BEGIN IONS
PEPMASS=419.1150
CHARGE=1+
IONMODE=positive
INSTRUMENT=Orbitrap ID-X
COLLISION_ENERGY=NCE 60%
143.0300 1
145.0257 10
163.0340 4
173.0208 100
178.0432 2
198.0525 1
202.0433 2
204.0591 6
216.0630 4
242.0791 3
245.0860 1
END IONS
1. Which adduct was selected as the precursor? [M+H]+
2. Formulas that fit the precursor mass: C20H17F3N4OS (+0.5 ppm), C18H14N10OS (+1.1 ppm), C24H19ClN2O3 (-1.7 ppm), C23H11FN8 (-3.2 ppm), C14H28ClN2O6PS (-4.1 ppm); 121 CHNOPSFCl formulas within 5 ppm
3. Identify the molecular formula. C20H17F3N4OS
4. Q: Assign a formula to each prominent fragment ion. 204.0591 C10H10N3S+, 173.0208 C8H4F3O+, 145.0257 C7H4F3+
5. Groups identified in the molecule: amide, benzene ring, piperazine, thiophene, trifluoromethyl
6. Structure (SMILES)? O=C(c1ccc(C(F)(F)F)cc1)N1CCN(c2ccc(-c3cccs3)nn2)CC1
